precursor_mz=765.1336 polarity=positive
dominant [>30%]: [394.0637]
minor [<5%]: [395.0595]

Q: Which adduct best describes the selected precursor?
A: [2M+Na]+
Q: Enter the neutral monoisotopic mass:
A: 371.0729
Q: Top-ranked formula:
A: C15H12F3N3O5
Q: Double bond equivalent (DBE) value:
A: 10
Q: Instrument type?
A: Bruker timsTOF Pro 2
Q: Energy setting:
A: 20 eV
Q: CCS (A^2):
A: 259.0
